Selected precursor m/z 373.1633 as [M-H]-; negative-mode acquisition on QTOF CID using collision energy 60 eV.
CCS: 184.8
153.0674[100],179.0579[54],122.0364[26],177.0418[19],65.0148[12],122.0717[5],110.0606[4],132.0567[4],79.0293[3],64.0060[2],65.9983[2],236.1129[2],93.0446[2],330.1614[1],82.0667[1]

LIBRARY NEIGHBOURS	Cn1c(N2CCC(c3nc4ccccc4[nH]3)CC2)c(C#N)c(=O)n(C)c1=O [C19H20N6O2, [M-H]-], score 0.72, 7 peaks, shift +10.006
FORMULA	C17H22N6O4
SMILES	Cn1c(NCCCN2C(=O)NC3(CCCC3)C2=O)c(C#N)c(=O)n(C)c1=O
